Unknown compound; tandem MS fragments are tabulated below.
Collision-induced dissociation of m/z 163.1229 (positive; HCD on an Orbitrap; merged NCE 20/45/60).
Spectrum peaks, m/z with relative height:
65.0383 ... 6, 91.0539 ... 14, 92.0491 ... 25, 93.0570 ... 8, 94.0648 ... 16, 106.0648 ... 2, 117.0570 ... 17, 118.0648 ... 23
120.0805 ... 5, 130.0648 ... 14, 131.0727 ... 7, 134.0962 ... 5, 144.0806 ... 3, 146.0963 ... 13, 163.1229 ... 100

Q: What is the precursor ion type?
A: [M+H]+
Q: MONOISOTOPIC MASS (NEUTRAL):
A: 162.1157
Q: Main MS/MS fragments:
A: 146.0963 C10H12N+; 130.0648 C9H8N+; 118.0648 C8H8N+; 117.0570 C8H7N+; 94.0648 C6H8N+; 93.0570 C6H7N+; 92.0491 C6H6N+; 91.0539 C7H7+
Q: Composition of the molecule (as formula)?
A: C10H14N2
Q: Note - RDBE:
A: 5
Q: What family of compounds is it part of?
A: Alkaloids and derivatives
Q: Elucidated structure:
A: c1cncc(C2CCCCN2)c1
Q: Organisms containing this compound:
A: Nicotiana glauca, Anabasis aphylla, Nicotiana tabacum, among others
